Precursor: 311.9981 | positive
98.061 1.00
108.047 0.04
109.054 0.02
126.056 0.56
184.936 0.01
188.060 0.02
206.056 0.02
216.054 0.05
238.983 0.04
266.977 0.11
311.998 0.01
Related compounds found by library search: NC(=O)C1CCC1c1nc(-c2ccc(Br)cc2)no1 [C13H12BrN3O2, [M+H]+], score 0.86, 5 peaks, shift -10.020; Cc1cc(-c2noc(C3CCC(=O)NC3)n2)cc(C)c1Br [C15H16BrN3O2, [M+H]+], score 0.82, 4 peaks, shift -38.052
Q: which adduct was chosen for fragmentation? [M+H]+
Give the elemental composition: C11H10BrN3O3
Assigned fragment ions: 266.977 C10H8BrN2O2+, 216.054 C11H8N2O3+, 98.061 C5H8NO+
Molecular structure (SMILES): NC(=O)C1(c2nc(-c3ccc(Br)o3)no2)CCC1
Instrument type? Bruker timsTOF Pro 2
Collision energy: 20 eV
Collision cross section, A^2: 158.5
